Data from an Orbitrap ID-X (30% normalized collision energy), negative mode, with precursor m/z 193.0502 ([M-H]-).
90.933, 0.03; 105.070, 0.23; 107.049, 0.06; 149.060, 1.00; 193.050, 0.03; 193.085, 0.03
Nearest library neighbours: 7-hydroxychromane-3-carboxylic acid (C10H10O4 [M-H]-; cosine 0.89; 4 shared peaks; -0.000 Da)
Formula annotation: C10H10O4
What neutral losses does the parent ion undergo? CO2 (carbon dioxide) to 149.060
Substructures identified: carboxylic acid, phenol, benzene ring
Inferred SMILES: O=C(O)CC1COc2cc(O)ccc21
